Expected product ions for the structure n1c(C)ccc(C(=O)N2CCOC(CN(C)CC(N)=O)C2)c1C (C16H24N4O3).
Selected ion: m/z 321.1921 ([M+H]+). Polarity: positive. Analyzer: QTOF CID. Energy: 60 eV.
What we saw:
over 30%: 77.040 79.055 106.065 | 5 to 30%: 134.061 | up to 5%: 121.089
